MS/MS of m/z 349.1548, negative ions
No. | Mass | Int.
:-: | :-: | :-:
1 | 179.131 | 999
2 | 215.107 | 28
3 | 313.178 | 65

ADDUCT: [M+Cl]-
FORMULA: C16H22N6O
GROUPS: tertiary amine; urea; pyridine; piperazine; imidazole
SMILES: CCN1CCN(C(=O)Nc2cncc(C)c2)CC1c1ncc[nH]1
INSTRUMENT: Bruker timsTOF Pro 2
COLLISION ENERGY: 20 eV
CCS: 184.9
